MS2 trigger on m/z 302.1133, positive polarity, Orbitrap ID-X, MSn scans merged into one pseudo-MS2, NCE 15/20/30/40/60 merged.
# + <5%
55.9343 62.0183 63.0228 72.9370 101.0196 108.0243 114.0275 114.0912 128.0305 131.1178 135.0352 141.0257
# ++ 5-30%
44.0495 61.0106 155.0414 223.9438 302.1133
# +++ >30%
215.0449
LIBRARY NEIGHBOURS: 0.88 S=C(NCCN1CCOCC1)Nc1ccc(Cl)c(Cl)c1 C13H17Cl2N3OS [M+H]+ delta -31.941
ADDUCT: [M+H]+
CANDIDATE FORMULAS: C13H17F2N3OS (-0.1 ppm), C15H21ClFNS (-2.3 ppm), C9H16N7O3P (+2.7 ppm), C8H21ClN5O3P (-3.4 ppm), C16H16FN3S (+3.7 ppm); 17 CHNOPSFCl formulas within 5 ppm
FORMULA: C13H17F2N3OS
FRAGMENTS: 215.0449 C9H9F2N2S+; 44.0495 C2H6N+
SMILES: Fc1cc(F)cc(NC(=S)NCCN2CCOCC2)c1
